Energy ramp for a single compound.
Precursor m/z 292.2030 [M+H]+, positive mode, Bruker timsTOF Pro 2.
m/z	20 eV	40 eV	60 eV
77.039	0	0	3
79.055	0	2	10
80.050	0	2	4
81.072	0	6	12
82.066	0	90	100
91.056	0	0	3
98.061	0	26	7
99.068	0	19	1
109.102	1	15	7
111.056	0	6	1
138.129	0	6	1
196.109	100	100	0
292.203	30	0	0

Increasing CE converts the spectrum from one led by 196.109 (C9H14N3O2+) to one led by 82.066 (C5H8N+).
Assign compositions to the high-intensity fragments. 196.109 C9H14N3O2+; 109.102 C8H13+; 99.068 C5H9NO+; 98.061 C5H8NO+; 82.066 C5H8N+; 81.072 C6H9+
Composition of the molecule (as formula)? C16H25N3O2
Can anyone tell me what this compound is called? (3R,4R)-1-[2-(cyclohex-1-en-1-yl)ethyl]-4-[(1-methyl-1H-pyrazol-4-yl)oxy]pyrrolidin-3-ol
SMILES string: Cn1cc(OC2CN(CCC3=CCCCC3)CC2O)cn1
